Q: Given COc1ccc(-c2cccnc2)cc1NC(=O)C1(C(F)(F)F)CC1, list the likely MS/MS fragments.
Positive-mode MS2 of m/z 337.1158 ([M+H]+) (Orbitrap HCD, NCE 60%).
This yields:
small (≤ 5 %): m/z 158.084 [C10H10N2+] / 186.036 / 212.058 [C12H8N2O2+] / 236.094 [C15H12N2O+] / 253.097 [C15H13N2O2+] / 305.090 [C16H12F3N2O+]
medium (5–30 %): m/z 158.060 [C10H8NO+] / 185.071 [C11H9N2O+] / 186.078 [C11H10N2O+] / 199.086 [C12H11N2O+] / 272.075 [C15H10F2N2O+]
large (> 30 %): m/z 213.066 [C12H9N2O2+]
